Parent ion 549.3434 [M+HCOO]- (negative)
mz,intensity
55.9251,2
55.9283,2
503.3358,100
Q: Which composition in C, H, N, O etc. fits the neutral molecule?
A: C30H48O6
Q: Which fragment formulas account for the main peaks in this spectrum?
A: 503.3358 C30H47O6-
Q: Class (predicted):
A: Lipids and lipid-like molecules > Prenol lipids > Triterpenoids
Q: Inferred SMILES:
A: C1=C2C3CC(C)(C)CCC3(C(=O)O)CCC2(C)C2(C)CC(O)C3C(C)(CO)C(O)C(O)CC3(C)C2C1
Q: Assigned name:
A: Terminolic acid
Q: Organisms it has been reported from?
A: Centella asiatica, Siphoneugena densiflora, Terminalia macroptera, Terminalia impediens and others
Q: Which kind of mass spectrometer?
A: Orbitrap ID-X
Q: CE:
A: NCE 20
